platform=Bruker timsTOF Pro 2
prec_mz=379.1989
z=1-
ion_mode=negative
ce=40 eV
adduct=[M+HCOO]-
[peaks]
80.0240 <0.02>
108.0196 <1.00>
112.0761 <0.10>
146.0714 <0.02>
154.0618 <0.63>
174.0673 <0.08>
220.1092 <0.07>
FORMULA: C17H26N4O3
FRAGMENTS: 154.0618 C6H8N3O2-; 112.0761 C6H10NO-; 108.0196 C4H2N3O-
SMILES: CCOC(=O)c1ncn(C2CCN(C(=O)C3CC3CC)CC2)c1N
NAME: rac-ethyl 5-amino-1-{1-[(1R,2R)-2-ethylcyclopropanecarbonyl]piperidin-4-yl}-1H-imidazole-4-carboxylate
